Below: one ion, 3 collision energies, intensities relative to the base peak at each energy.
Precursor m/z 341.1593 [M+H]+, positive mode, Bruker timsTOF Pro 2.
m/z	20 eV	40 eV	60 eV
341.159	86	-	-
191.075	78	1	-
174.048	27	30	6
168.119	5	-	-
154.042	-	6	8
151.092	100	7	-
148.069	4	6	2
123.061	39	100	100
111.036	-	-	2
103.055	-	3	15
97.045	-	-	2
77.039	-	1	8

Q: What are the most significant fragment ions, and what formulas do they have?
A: 191.075 C6H9F2N4O+; 174.048 C6H6F2N3O+; 123.061 C8H8F+
Q: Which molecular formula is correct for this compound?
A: C16H19F3N4O
Q: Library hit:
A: 3-[1-(2,2-difluoroethyl)-1H-pyrazol-3-yl]-1-[1-(4-fluoro-2-methylphenyl)propan-2-yl]urea
Q: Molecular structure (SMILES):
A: Cc1cc(F)ccc1CC(C)NC(=O)Nc1ccn(CC(F)F)n1
